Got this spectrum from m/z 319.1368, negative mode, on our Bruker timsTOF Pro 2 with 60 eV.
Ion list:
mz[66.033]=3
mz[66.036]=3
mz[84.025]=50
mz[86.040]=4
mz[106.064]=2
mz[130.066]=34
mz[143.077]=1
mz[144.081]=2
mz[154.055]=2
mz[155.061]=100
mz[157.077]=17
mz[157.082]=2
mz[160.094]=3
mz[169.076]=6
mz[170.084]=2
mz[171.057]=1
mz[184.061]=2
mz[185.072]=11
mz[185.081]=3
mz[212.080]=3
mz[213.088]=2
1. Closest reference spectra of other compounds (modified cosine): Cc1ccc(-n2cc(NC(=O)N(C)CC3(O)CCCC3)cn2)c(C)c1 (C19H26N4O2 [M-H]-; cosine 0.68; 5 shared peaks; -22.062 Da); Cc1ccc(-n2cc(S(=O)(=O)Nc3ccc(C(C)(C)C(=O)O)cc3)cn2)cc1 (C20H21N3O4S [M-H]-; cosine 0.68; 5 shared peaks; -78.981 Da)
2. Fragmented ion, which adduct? [M-H]-
3. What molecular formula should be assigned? C16H18F2N4O
4. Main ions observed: 185.081 C10H9N4-, 185.072 C11H9N2O-, 169.076 C11H9N2-, 157.077 C10H9N2-, 155.061 C10H7N2-, 86.040 C4H5FN-, 84.025 C4H3FN-, 66.033 C4H4N-
5. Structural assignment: Cc1ccc(-n2cc(NC(=O)N3CCC(F)(F)C3)cn2)c(C)c1
6. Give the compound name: N-[1-(2,4-dimethylphenyl)-1H-pyrazol-4-yl]-3,3-difluoropyrrolidine-1-carboxamide
